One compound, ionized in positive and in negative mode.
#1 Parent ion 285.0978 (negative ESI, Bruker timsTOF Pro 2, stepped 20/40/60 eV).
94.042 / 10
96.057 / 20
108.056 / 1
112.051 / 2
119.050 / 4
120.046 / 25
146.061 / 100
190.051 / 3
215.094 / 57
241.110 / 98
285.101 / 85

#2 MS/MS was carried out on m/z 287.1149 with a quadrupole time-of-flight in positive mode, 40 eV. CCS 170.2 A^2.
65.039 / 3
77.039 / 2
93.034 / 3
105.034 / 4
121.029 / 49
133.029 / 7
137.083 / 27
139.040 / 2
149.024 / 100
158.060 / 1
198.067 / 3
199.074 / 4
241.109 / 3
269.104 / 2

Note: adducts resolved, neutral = 286.1051 from 285.0978 as [M-H]-; 286.1076 from 287.1149 as [M+H]+.
1. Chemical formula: C14H14N4O3
2. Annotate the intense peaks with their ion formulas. from the [M+H]+ precursor, 149.024 C8H5O3+, 137.083 C6H9N4+, 133.029 C8H5O2+, 121.029 C7H5O2+, 105.034 C7H5O+
3. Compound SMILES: Cc1nnc2n1CCN(C(=O)c1cccc(C(=O)O)c1)C2
